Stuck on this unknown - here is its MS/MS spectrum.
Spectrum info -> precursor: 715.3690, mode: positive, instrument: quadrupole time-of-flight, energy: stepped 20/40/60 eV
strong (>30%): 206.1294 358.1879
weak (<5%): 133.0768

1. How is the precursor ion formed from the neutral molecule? [2M+H]+
2. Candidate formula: C18H23N5O3
3. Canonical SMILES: COc1ncccc1C(=O)NC1CCCc2cn(CC(=O)N(C)C)nc21
